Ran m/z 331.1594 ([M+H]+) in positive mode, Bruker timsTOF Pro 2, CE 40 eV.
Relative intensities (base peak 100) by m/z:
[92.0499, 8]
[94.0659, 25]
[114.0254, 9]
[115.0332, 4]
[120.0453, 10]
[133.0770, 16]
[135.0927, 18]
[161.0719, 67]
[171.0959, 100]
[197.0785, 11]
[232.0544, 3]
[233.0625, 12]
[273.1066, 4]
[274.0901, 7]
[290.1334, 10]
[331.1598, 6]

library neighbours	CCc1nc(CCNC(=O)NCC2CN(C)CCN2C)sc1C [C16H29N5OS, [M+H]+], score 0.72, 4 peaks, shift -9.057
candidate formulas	C17H28ClO2P (+1.8 ppm), C17H22N4OS (+2.1 ppm), C14H20F2N4O3 (+5.4 ppm), C14H28F2O2S2 (+6.8 ppm), C18H23N2O2P (+7.3 ppm); 45 CHNOPSFCl formulas within 10 ppm
formula	C17H22N4OS
smiles	Cc1ncc(C(=O)Nc2nc(CC(C)(C)C)cs2)c(C2CC2)n1
